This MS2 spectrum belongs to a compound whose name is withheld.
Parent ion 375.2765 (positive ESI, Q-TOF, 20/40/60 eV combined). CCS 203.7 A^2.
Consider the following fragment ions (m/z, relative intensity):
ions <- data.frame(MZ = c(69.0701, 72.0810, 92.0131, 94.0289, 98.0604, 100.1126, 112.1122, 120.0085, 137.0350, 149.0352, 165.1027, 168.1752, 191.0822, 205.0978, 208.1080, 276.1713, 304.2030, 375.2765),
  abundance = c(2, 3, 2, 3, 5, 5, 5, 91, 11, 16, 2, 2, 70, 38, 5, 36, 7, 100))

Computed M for [M+H]+: 375.2765 - 1.0073 = 374.2692
Considering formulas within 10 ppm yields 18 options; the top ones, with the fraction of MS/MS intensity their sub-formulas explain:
C14H34N10S +1.0 ppm, 31%
C21H34N4O2 +2.8 ppm, 98%
C16H35ClN8 +5.1 ppm, 21%
m/z 120.0085 fits C21H34N4O2 (as C6H2NO2+) and rules out C14H34N10S.
Going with C21H34N4O2 here - most fragments fit it, +2.8 ppm off, RDBE 7.
Here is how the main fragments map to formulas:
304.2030 C17H26N3O2+, loss of pyrrolidine (C4H9N)
276.1713 C15H22N3O2+, loss of C6H13N
205.0978 C11H13N2O2+, loss of C10H22N2
191.0822 C10H11N2O2+, loss of C11H24N2
149.0352 C7H5N2O2+, loss of C14H30N2
137.0350 C6H5N2O2+, loss of C15H30N2
120.0085 C6H2NO2+, loss of C15H33N3
Compound: CC1CCN(C(CNC(=O)c2c[nH]c(C(=O)N3CCCC3)c2)C(C)C)CC1; Formula: C21H34N4O2
Similar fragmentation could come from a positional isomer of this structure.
